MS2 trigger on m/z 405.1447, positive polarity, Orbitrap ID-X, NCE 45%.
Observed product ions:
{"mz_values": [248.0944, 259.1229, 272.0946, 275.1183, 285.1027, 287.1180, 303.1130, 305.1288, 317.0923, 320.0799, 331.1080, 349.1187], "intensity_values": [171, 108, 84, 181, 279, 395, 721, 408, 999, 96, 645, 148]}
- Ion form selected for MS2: [M+H]+
- So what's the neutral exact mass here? 404.1372
- Ion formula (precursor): C23H21N2O5+
- Which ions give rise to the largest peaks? 331.1080 C20H15N2O3+, 317.0923 C19H13N2O3+, 305.1288 C19H17N2O2+, 303.1130 C19H15N2O2+, 287.1180 C19H15N2O+
- Ion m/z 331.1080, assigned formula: C20H15N2O3+
- Which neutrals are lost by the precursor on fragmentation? C3H6O2 (C3H6O2 (methyl acetate or propionic acid)) to 331.1080, C4H8O2 (C4H8O2) to 317.0923
- Formula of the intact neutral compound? C23H20N2O5
- Number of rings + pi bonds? 15
- Ontology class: Alkaloids and derivatives / Camptothecins
- Substructure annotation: ester, lactone, benzene ring, pyridine
- Identify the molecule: Camptothecin-20-O-propionate
- Translate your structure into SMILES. CCC(=O)OC1(CC)C(=O)OCc2c1cc1n(c2=O)Cc2cc3ccccc3nc2-1
